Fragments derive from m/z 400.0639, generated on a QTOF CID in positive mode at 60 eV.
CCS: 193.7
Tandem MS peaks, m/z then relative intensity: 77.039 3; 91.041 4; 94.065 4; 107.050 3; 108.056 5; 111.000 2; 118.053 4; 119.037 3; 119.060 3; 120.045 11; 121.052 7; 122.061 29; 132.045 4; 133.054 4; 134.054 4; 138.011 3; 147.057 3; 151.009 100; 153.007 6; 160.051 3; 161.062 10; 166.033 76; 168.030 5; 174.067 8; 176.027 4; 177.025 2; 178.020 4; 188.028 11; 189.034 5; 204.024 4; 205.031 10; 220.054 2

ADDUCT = [M+H]+
NEUTRAL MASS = 399.0557
PRECURSOR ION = C18H15ClN5O2S+
FRAGMENTS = 188.028 C9H6N3S+, 174.067 C9H8N3O+, 118.053 C7H6N2+, 77.039 C6H5+
DIAGNOSTIC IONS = 77.039 = phenyl
FORMULA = C18H14ClN5O2S
RDBE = 14
GROUPS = methoxy; thioether; benzene ring; aryl chloride
SMILES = COc1ccccc1-n1cnnc1SCc1nc(-c2ccc(Cl)cc2)no1
